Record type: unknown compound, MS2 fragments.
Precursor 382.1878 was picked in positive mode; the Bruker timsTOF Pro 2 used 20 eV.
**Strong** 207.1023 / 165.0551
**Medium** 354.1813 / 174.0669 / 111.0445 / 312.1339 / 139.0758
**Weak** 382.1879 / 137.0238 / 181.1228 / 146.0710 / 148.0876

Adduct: [M+H]+
Formula: C20H23N5O3
Groups: amide, benzene ring
Name: 3-ethoxy-N-[2-methyl-5-(1H-1,2,3,4-tetrazol-1-yl)phenyl]-4-propoxybenzamide
Smiles: CCCOc1ccc(C(=O)Nc2cc(-n3cnnn3)ccc2C)cc1OCC
